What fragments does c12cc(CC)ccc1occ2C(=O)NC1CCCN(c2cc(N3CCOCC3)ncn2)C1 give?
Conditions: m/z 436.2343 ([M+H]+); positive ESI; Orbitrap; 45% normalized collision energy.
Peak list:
173.060[84] (C11H9O2+); 193.109[16] (C9H13N4O+); 219.124[10] (C11H15N4O+); 247.156[100] (C13H19N4O+); 256.133[5] (C16H18NO2+); 265.166[3]; 436.234[5] (C24H30N5O3+)
